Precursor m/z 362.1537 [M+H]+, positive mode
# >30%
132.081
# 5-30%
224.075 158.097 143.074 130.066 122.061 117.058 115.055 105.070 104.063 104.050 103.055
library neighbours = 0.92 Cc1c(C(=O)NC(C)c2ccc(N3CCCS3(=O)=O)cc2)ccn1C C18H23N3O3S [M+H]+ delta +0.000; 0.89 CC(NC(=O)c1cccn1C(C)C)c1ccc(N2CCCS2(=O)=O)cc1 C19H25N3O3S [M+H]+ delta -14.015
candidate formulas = C16H17F2N7O (+0.4 ppm), C18H23N3O3S (+1.1 ppm), C13H29FNO5PS (-6.6 ppm), C13H27ClF2N3O2P (-9.2 ppm); 76 CHNOPSFCl formulas within 10 ppm
formula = C18H23N3O3S
precursor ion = C18H24N3O3S+
groups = amide; aniline nitrogen; sulfonamide; benzene ring
smiles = Cc1cc(C)c(C(=O)NC(C)c2ccc(N3CCCS3(=O)=O)cc2)[nH]1
name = N-{1-[4-(1,1-dioxo-1lambda6,2-thiazolidin-2-yl)phenyl]ethyl}-3,5-dimethyl-1H-pyrrole-2-carboxamide
instrument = Bruker timsTOF Pro 2
collision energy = 60 eV
ccs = 190.9
